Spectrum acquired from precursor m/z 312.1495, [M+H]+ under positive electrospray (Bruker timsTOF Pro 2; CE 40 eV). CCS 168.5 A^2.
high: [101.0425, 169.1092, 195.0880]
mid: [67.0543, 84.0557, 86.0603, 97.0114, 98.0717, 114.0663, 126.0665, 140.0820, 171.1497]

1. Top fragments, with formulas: 195.0880 C8H11N4O2+; 169.1092 C7H13N4O+; 101.0425 C5H9S+
2. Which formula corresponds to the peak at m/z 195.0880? C8H11N4O2+
3. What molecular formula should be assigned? C13H21N5O2S
4. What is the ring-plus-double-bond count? 6
5. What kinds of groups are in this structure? urea, thioether, morpholine
6. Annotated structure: Cn1cnnc1C1CN(C(=O)NCC2CCCS2)CCO1
